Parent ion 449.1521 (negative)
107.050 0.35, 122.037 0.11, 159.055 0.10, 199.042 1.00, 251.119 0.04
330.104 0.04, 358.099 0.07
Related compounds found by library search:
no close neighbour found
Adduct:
[M-H]-
Which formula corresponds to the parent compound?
C25H26N2O4S
Can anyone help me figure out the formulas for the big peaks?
199.042 C9H11O3S-, 159.055 C9H7N2O-, 107.050 C7H7O-
In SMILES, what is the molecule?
CCOc1ccc(C)cc1S(=O)(=O)Nc1ccc2c(c1)CCC(=O)N2Cc1ccccc1
MS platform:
Orbitrap ID-X
Collision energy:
60% (normalized)
